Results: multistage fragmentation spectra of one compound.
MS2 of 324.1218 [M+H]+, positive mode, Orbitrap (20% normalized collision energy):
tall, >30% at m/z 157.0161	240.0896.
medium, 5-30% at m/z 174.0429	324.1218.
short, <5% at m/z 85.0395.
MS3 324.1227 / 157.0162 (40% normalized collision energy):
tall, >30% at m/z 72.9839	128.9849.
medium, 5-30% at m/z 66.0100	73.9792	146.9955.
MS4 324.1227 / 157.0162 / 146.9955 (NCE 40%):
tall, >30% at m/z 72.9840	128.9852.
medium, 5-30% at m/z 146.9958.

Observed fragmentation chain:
C14H19ClN5O2+, minus C8H13N3O gives C6H6ClN2O+
Formula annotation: C14H18ClN5O2. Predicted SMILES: CCn1ncc(Cl)c1C(=O)NC1CCCC1Oc1cn[nH]c1.
